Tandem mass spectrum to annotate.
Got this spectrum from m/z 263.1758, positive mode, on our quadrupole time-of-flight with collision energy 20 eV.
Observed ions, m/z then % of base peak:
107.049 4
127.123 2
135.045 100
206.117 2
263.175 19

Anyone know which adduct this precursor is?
[M+H]+
Formula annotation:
C15H22N2O2
Suggested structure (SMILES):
Cc1ccc(O)cc1C(=O)N1CC(C)N(C)CC1C
